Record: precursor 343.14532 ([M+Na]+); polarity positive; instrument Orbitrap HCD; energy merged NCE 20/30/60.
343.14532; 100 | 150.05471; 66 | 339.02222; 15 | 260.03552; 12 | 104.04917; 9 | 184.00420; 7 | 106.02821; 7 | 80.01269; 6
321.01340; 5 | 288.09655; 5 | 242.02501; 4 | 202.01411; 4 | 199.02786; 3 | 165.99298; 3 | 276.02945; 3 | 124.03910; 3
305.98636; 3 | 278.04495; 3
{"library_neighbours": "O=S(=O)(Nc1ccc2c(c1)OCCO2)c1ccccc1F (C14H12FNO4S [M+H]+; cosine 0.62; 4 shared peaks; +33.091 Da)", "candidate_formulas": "C11H23F3N2O5 (+0.6 ppm), C17H24N2O2S (+0.8 ppm), C16H26ClFO3 (+2.0 ppm), C14H22F6O (-4.3 ppm), C22H21FO (-4.8 ppm); 17 CHNOPSFCl formulas within 5 ppm", "formula": "C17H24N2O2S", "fragments": "242.02501 C11H9NNaO2S+", "smiles": "CCCCN(CCCC)S(=O)(=O)c1cccc2cccnc12", "name": "N,N-dibutyl-8-quinolinesulfonamide"}
